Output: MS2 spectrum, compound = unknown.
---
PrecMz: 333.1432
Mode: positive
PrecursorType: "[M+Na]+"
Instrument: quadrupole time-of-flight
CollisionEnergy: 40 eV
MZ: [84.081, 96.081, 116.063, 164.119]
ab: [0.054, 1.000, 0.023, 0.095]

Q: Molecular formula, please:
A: C16H18N6O
Q: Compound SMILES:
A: c1ccc(-c2noc(CN3CCCC3Cn3cccn3)n2)nc1
Q: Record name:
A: 2-[5-({2-[(1H-pyrazol-1-yl)methyl]pyrrolidin-1-yl}methyl)-1,2,4-oxadiazol-3-yl]pyridine
